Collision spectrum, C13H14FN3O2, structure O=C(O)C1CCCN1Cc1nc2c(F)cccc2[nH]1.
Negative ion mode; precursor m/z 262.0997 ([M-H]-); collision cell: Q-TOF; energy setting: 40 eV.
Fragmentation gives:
```text
114.055(9)
135.037(8)
148.044(100)
190.079(35)
```
